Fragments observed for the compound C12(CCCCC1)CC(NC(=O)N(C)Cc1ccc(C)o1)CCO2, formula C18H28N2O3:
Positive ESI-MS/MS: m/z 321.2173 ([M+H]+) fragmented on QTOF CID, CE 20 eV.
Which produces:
87.0556: 0.568 = C3H7N2O+
95.0497: 0.265 = C6H7O+
135.0565: 0.117 = C7H7N2O+
135.1172: 0.147 = C10H15+
143.0822: 0.084 = C6H11N2O2+
153.1280: 0.301 = C10H17O+
169.0981: 1.000 = C8H13N2O2+
192.1394: 0.097 = C12H18NO+
196.1328: 0.064 = C11H18NO2+
225.1237: 0.200 = C11H17N2O3+
239.1761: 0.172 = C13H23N2O2+
321.2178: 0.667 = C18H29N2O3+
